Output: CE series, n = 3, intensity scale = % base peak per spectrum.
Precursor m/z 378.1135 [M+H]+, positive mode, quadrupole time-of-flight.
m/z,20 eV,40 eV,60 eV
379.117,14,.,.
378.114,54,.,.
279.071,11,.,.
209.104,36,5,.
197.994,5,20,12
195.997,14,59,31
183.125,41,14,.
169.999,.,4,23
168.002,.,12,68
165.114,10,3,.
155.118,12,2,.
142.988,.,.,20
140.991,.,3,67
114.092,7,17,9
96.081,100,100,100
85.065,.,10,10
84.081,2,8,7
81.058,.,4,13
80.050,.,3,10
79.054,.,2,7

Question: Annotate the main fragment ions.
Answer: 279.071 C14H13ClFN2O+, 209.104 C9H13N4O2+, 195.997 C9H4ClFNO+, 168.002 C8H4ClFN+, 114.092 C6H12NO+, 96.081 C6H10N+, 85.065 C5H9O+, 80.050 C5H6N+
Question: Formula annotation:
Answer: C17H17ClFN5O2
Question: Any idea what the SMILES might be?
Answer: O=C(c1[nH]c2ccc(F)cc2c1Cl)N1CCCC(O)(Cn2ccnn2)C1
